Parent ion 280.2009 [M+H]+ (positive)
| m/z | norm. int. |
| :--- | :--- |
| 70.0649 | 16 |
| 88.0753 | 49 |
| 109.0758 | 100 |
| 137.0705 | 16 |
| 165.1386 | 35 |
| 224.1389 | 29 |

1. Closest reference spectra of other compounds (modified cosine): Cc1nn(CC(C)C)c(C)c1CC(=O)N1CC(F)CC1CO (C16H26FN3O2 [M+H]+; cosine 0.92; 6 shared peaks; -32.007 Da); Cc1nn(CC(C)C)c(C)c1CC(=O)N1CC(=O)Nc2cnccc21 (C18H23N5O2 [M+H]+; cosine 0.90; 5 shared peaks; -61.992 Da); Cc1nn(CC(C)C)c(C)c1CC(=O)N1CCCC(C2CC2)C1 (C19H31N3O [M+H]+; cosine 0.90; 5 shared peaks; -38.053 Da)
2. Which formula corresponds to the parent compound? C15H25N3O2
3. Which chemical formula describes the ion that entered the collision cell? C15H26N3O2+
4. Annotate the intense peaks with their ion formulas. 165.1386 C10H17N2+, 109.0758 C6H9N2+, 88.0753 C4H10NO+
5. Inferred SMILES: Cc1nn(CC(C)C)c(C)c1CC(=O)N1CC(C)(O)C1
6. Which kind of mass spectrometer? Orbitrap ID-X
7. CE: NCE 45
